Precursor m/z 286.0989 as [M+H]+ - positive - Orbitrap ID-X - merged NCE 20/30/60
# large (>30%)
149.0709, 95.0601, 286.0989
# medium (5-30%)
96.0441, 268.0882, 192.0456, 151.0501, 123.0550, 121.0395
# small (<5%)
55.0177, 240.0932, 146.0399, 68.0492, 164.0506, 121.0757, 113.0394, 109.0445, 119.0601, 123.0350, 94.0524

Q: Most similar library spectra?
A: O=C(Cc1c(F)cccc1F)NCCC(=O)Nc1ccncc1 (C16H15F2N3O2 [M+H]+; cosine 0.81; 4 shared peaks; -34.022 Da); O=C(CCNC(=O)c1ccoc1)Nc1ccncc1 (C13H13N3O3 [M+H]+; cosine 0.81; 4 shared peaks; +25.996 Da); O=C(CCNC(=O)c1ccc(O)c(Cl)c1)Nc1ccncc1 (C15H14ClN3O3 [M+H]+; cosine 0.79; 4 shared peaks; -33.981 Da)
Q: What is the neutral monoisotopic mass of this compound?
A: 285.0914
Q: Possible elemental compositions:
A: C16H16NO2P (-0.8 ppm), C15H12FN3O2 (+0.9 ppm), C10H13ClFN7 (+3.9 ppm), C7H19N5O3S2 (-4.6 ppm); 16 CHNOPSFCl formulas within 5 ppm
Q: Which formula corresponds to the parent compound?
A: C15H12FN3O2
Q: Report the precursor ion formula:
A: C15H13FN3O2+
Q: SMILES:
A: O=C(Nc1cccnc1)C1CC(c2ccc(F)cc2)=NO1
